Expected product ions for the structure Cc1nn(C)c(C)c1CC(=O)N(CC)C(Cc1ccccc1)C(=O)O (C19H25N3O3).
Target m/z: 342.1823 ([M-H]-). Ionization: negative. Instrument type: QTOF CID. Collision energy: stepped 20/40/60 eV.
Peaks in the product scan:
Low abundance: 91.0558
Less abundant: 100.0409 / 103.0556 / 147.0454 / 194.1304 / 342.1825
Abundant: 192.1033
CCS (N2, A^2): 182.6
